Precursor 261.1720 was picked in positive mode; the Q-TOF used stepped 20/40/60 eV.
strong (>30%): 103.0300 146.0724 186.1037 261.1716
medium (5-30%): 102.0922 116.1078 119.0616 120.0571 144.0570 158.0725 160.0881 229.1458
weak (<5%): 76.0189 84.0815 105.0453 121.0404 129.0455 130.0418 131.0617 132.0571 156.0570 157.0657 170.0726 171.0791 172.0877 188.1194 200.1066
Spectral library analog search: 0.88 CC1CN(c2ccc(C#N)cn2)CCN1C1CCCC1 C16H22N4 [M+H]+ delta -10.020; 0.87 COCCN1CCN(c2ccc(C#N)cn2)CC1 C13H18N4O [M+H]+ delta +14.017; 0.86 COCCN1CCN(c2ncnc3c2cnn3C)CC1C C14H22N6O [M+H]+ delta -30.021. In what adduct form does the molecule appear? [M+H]+. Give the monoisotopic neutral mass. 260.1637. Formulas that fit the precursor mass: C11H21FN4O2 (-0.5 ppm), C13H25ClN2O (-3.1 ppm), C14H20N4O (+3.9 ppm), C11H24N4OS (-9.1 ppm), C7H17FN10 (+9.8 ppm); 9 CHNOPSFCl formulas within 10 ppm. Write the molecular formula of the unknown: C14H20N4O. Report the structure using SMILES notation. COCCN1CCN(c2ccc(C#N)cn2)CC1C.
